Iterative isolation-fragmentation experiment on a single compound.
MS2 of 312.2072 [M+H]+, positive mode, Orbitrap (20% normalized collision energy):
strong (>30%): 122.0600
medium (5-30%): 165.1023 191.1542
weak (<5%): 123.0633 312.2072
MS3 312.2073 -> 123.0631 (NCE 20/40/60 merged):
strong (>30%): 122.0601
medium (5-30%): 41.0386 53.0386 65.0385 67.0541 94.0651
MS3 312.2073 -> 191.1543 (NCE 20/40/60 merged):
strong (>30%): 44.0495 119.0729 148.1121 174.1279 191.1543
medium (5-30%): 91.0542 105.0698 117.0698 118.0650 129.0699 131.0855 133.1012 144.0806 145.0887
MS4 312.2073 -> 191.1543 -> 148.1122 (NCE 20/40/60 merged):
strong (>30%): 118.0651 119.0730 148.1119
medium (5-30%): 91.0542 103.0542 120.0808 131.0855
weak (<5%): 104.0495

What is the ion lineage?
C19H26N3O+ -(C7H7NO)-> C12H19N2+ -(C2H5N)-> C10H14N+
Q: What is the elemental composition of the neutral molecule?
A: C19H25N3O
Q: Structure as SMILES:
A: CCc1ccc(C2CN(C(=O)c3cc(C)[nH]c3C)CCN2)cc1
